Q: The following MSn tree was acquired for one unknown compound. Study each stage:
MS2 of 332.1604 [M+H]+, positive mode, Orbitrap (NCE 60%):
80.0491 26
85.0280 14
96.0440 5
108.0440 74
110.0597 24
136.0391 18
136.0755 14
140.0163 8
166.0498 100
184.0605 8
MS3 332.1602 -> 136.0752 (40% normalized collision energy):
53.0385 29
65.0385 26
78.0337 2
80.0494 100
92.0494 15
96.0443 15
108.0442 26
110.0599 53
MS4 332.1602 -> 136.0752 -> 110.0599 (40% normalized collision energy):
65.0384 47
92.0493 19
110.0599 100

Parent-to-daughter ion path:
C17H22N3O4+ -(C9H12N2O3)-> C8H10NO+ -(C2H2)-> C6H8NO+
1. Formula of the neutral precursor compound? C17H21N3O4
2. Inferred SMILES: CCOc1ncccc1CN(C)C(=O)c1ccc(OC)nc1OC
